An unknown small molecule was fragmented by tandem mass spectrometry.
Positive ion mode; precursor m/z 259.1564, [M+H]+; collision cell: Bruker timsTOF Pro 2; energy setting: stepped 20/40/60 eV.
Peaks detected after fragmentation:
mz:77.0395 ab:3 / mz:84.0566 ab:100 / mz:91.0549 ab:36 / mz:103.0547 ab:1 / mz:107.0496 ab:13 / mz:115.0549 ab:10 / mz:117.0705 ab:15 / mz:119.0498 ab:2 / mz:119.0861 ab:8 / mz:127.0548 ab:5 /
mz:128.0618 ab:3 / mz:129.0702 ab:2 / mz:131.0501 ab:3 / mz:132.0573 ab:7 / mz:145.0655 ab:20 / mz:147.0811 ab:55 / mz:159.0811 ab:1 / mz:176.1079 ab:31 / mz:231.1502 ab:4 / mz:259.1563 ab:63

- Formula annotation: C14H18N4O
- Give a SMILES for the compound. Cn1nncc1CNCC1CCOc2ccccc21
